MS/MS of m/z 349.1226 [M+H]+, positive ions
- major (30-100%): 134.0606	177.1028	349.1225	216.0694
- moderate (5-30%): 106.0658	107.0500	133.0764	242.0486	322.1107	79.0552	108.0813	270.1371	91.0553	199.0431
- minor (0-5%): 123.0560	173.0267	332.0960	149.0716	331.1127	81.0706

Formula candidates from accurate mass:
C13H27F2O2PS2 (-1.4 ppm), C17H20N2O4S (+2.7 ppm), C10H20F3N4O4P (-6.0 ppm), C14H16N6O5 (-8.3 ppm), C21H12N6 (+8.6 ppm); 95 CHNOPSFCl formulas within 10 ppm
Candidate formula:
C17H20N2O4S
Q: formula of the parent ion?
C17H21N2O4S+
Functional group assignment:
amide; sulfone; nitrile; benzene ring
Annotation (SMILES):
CS(=O)(=O)c1ccc(OCCNC(=O)C2(C#N)CC3(CC3)C2)cc1
MS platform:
Bruker timsTOF Pro 2
Which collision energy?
20 eV
CCS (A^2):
177.2
